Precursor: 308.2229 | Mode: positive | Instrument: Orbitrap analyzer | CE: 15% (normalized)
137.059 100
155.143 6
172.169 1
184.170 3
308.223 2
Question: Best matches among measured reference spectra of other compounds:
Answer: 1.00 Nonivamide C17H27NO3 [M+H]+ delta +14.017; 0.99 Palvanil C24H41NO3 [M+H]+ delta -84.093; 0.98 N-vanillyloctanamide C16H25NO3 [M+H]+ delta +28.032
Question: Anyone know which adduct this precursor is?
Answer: [M+H]+
Question: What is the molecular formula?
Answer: C18H29NO3
Question: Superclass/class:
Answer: Phenols
Question: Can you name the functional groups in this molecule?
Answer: amide; phenol; methoxy; benzene ring; long alkyl chain
Question: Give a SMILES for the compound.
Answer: CCCCCCCCCC(=O)NCc1ccc(O)c(OC)c1
Question: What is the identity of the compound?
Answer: n-vanillyldecanamide
